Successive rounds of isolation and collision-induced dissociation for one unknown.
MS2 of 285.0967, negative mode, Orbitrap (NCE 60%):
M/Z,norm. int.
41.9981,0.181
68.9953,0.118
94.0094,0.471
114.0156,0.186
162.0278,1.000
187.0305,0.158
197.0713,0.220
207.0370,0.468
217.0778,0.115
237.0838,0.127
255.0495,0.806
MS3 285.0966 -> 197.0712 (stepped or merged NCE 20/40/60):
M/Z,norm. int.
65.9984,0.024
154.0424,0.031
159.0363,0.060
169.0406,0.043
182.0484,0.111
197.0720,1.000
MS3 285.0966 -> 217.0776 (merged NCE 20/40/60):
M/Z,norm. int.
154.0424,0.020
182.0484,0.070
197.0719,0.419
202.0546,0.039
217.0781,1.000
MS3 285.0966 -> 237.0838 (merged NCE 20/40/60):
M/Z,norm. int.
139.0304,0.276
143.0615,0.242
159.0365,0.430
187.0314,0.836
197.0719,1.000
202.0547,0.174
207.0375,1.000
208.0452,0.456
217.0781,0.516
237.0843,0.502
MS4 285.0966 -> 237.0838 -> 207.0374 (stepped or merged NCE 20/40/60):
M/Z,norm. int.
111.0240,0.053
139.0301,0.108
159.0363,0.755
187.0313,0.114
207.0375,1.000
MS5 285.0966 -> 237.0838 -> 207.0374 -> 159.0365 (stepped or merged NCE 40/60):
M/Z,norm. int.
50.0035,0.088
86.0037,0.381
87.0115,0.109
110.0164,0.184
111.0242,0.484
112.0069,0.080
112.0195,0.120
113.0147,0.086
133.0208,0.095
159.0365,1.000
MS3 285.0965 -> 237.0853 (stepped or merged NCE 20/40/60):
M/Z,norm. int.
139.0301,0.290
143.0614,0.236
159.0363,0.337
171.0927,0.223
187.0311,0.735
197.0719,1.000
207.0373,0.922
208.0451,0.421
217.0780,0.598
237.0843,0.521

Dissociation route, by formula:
C12H12F3N4O- -(FHN2)-> C12H11F2N2O- -(C2H6)-> C10H5F2N2O-
Q: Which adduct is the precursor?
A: [M-H]-
Q: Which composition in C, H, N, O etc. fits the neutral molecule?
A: C12H13F3N4O
Q: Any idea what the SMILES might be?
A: CCC(C)C1=NN(c2ccc(C(F)(F)F)nn2)C(=O)C1
